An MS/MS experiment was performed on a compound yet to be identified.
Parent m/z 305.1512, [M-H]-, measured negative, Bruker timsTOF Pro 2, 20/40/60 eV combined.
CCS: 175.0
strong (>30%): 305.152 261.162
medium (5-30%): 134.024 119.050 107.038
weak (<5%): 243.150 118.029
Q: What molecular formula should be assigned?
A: C16H22N2O4
Q: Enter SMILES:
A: CN1CCCCC1CCC(=O)Nc1ccc(O)c(C(=O)O)c1
